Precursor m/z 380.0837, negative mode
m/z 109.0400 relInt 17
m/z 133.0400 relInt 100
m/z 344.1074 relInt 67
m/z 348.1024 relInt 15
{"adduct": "[M+Cl]-", "candidate_formulas": "C16H21ClFNO4 (0.0 ppm), C17H19N3O3S (-1.2 ppm), C9H21ClFN7O2S (-2.0 ppm), C10H22ClFN5O3P (+2.9 ppm), C17H17ClFN5 (-3.9 ppm); 35 CHNOPSFCl formulas within 5 ppm", "formula": "C17H19N3O3S", "smiles": "Cc1ccc(S(=O)(=O)NCCn2cc(-c3ccco3)cn2)cc1C", "instrument": "Orbitrap ID-X", "collision_energy": "NCE 15/20/60 merged"}
